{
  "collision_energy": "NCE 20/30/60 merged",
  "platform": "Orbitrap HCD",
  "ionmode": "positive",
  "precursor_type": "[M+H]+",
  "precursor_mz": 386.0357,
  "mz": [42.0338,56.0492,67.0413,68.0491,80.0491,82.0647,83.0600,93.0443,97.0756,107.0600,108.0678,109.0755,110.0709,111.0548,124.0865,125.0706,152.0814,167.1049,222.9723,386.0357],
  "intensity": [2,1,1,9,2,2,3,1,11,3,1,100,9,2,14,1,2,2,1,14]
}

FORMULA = C14H16IN3O2
SMILES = Cc1nn(C)cc1CNC(=O)COc1ccc(I)cc1
